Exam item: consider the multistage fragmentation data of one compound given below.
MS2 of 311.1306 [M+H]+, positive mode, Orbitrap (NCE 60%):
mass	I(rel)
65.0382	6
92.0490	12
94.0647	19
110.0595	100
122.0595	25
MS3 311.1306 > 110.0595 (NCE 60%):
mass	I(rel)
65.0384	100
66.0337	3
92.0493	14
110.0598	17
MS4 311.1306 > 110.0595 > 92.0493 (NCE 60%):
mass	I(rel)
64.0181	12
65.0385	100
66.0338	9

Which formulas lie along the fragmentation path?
C17H16FN4O+ -(C11H8FN3)-> C6H8NO+ -(H2O)-> C6H6N+
Empirical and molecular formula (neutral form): C17H15FN4O. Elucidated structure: COc1ncccc1CNc1ncnc(-c2ccccc2)c1F. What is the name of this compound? 5-Fluoro-N-[(2-methoxypyridin-3-yl)methyl]-6-phenylpyrimidin-4-amine.
